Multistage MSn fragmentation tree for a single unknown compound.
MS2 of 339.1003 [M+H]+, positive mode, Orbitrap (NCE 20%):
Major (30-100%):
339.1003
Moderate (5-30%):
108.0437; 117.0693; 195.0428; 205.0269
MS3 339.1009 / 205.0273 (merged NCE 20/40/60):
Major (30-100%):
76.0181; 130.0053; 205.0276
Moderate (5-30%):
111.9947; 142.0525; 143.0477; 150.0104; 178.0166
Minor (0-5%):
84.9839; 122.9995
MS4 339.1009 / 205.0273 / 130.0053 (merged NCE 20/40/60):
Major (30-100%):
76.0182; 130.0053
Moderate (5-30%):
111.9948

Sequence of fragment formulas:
C18H16ClN4O+, minus C9H10O gives C9H6ClN4+
FORMULA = C18H15ClN4O
SMILES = O=C(Nc1ccn(-c2ncccc2Cl)n1)C1CCc2ccccc21
